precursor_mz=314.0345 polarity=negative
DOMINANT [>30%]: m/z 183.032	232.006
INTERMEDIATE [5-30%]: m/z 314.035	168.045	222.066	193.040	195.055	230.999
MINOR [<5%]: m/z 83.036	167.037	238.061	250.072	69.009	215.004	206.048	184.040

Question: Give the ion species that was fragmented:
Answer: [M-H]-
Question: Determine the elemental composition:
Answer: C13H9N5O3S
Question: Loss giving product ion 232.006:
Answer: C2H2N4
Question: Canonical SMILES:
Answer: O=C1Nc2ccc(S(=O)(=O)Nc3ncn[nH]3)c3cccc1c23
Question: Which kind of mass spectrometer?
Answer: Orbitrap ID-X
Question: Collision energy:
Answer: NCE 30
